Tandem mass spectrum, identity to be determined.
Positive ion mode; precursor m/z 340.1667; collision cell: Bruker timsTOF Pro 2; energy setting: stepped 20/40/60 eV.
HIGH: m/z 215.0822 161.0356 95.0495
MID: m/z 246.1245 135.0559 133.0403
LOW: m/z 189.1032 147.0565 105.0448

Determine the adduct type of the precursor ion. [M+H]+
exact_mass_neutral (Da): 339.1583
Fragment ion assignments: 246.1245 C13H16N3O2+; 215.0822 C12H11N2O2+; 161.0356 C8H5N2O2+; 147.0565 C8H7N2O+; 135.0559 C7H7N2O+; 133.0403 C7H5N2O+; 105.0448 C6H5N2+; 95.0495 C6H7O+
Identify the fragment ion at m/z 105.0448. C6H5N2+
What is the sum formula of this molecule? C19H21N3O3
RDB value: 11
Notes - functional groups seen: amide, benzene ring, furan, imidazole
Annotation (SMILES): Cc1ccc(CN(C)C(=O)c2ccc3c(c2)[nH]c(=O)n3CC2CC2)o1
